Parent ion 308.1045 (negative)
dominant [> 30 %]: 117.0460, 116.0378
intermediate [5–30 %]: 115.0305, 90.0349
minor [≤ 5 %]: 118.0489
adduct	[M-H]-
formula	C17H15N3O3
fragments	117.0460 C7H5N2-; 116.0378 C7H4N2-; 115.0305 C7H3N2-; 90.0349 C6H4N-
rdbe	12
smiles	O=C(O)CCc1ccc(NC(=O)c2cccc3cn[nH]c23)cc1
instrument	Bruker timsTOF Pro 2
collision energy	60 eV
ccs	178.3
